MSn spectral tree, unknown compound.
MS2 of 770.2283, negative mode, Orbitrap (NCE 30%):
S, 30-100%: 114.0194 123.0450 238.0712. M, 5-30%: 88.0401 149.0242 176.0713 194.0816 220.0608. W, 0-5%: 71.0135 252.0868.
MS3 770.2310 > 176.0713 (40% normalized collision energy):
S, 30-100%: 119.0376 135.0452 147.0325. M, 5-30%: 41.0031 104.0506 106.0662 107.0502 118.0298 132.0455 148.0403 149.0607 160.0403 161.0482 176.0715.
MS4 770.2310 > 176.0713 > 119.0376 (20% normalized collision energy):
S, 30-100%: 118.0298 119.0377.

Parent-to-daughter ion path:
C37H40NO17- -(C27H30O15)-> C10H10NO2- -(C3H5O)-> C7H5NO-
- What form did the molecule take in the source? [M-H]-
- Proposed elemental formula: C37H41NO17
- Ontology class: Hydrolyzable tannins
- Structure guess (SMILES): COc1cc(C)c(C(=O)Oc2cc(C)c(C(=O)Oc3cc(C)c(C(=O)NC(C)C(=O)O)c(O)c3)c(OC3OC(CO)C(O)C(O)C3OC(C)=O)c2)c(OC)c1
- Annotated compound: Amidepsine H
